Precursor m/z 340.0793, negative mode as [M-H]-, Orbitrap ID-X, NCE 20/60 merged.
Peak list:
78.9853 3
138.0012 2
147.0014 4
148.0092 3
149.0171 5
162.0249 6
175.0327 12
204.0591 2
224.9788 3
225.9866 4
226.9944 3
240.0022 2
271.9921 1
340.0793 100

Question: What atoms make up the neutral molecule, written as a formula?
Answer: C14H19N3O3S2
Question: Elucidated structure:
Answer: CS(=O)(=O)c1cccc2sc(NCCN3CCOCC3)nc12
